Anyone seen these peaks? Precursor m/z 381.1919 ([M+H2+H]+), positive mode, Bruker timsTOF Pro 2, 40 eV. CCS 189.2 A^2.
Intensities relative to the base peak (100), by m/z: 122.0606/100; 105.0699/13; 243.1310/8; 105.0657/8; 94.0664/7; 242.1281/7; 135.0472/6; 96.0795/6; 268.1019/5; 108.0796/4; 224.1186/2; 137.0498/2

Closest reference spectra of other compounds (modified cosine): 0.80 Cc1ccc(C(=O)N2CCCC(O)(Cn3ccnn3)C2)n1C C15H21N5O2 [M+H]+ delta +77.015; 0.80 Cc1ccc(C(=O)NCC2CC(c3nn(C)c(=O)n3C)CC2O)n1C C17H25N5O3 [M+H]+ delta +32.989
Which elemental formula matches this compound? C21H22N4O3
Main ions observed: 242.1281 C14H16N3O+, 122.0606 C7H8NO+, 96.0795 C6H10N+, 94.0664 C6H8N+
What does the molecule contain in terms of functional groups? amide, methoxy, benzene ring, pyridine, piperidine
Structure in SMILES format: COc1ccccc1-c1nc(C2CCN(C(=O)c3ccnc(C)c3)CC2)no1
